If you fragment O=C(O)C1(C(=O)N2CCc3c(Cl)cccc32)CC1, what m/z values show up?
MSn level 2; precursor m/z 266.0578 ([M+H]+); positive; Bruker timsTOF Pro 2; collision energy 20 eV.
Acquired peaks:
95.0131=22;
113.0238=100;
154.0424=90;
180.0217=9;
212.0713=3;
213.0794=22;
248.0482=72;
266.0588=11
